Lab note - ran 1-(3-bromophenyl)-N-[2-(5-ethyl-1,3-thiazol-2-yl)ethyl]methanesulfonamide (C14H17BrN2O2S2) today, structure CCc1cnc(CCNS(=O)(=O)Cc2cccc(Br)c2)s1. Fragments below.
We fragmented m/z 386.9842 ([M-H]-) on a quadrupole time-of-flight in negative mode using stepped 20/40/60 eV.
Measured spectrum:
>30%: m/z 126.039 247.939 386.985
5-30%: m/z 78.974 91.982 124.021 232.926
<5%: m/z 99.026 110.006 168.966 259.934
